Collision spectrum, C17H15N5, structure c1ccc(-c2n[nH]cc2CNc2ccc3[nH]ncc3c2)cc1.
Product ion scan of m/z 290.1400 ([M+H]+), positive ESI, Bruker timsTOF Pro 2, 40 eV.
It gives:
90.0346 77
103.0537 131
107.0608 85
117.0582 102
118.0658 58
130.0651 397
134.0711 91 C7H8N3+
140.0474 229
145.0739 74
146.0712 161 C8H8N3+
147.0763 102
157.0764 999 C10H9N2+
CCS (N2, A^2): 240.4
